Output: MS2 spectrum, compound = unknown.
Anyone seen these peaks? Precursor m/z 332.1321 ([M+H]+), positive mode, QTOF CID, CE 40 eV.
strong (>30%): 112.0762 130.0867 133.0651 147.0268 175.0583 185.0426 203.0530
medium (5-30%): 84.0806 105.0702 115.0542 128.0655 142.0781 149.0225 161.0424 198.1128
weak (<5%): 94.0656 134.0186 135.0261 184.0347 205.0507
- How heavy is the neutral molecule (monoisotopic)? 331.1242
- Major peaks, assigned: 203.0530 C12H11OS+, 147.0268 C9H7S+, 133.0651 C9H9O+, 130.0867 C6H12NO2+, 112.0762 C6H10NO+
- Which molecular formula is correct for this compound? C18H21NO3S
- Which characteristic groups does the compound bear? carboxylic acid; amide; benzene ring; piperidine; thiophene
- Deduced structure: O=C(O)C1CCN(C(=O)CCCc2csc3ccccc23)CC1
